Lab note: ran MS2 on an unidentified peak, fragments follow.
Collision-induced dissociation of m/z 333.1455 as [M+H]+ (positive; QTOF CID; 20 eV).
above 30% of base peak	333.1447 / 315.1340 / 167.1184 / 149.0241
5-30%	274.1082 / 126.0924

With [M+H]+ as the ion type, we get M = 333.1455 - 1.0073 = 332.1382.
For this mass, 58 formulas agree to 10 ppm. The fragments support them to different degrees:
C10H20N8O3S +1.0 ppm, 100%
C17H20N2O5 +3.0 ppm, 100%
C15H22F2N2O2S +3.7 ppm, 100%
C11H21N6O4P +6.1 ppm, 100%
Rather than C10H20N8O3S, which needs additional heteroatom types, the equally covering C17H20N2O5 is selected (+3.0 ppm, RDBE 9).
Fragment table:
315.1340 C17H19N2O4+, loss of water (H2O)
274.1082 C15H16NO4+, loss of C2H5NO
167.1184 C9H15N2O+, loss of C8H6O4
149.0241 C8H5O3+, loss of C9H16N2O2
126.0924 C7H12NO+, loss of C10H9NO4
Annotation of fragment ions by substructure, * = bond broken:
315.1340 *C(=O)c1cccc(C(=O)N2CC3COCCC3(C(=O)NC)C2)c1
274.1082 *C12CCOCC1CN(C(=O)c1cccc(C(=O)O)c1)C2
149.0241 *C(=O)c1cccc(C(=O)O)c1
126.0924 *N1CC2COCCC2(*)C1
The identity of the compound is C1OCCC2(C(=O)NC)CN(C(=O)c3cccc(C(=O)O)c3)CC12, formula C17H20N2O5.
A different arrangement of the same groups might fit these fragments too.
